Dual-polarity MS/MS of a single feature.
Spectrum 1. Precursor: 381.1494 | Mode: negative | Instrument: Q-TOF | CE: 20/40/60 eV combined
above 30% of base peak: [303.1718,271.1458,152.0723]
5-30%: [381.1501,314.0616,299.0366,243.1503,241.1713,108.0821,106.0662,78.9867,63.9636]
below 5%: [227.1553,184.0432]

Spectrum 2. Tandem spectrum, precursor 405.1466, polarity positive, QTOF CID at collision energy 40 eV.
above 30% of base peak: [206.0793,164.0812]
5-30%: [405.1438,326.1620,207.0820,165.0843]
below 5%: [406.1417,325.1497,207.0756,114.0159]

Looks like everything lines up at 382.1567 from 381.1494 as [M-H]-, 382.1574 from 405.1466 as [M+Na]+ neutral.
1. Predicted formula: C18H26N2O5S
2. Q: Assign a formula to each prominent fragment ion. from the [M+Na]+ precursor, 326.1620 C17H23N2NaO3+, 206.0793 C9H13NNaO3+, 164.0812 C8H13NaO2+
3. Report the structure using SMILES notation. COC(=O)C1(NC(=O)CN(c2ccccc2C)S(C)(=O)=O)CCCCC1
